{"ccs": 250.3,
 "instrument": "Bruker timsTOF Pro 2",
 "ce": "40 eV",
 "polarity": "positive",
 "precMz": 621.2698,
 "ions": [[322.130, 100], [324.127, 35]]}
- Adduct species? [2M+Na]+
- Exact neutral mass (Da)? 299.1401
- Top-ranked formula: C14H22ClN3O2
- What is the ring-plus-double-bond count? 5
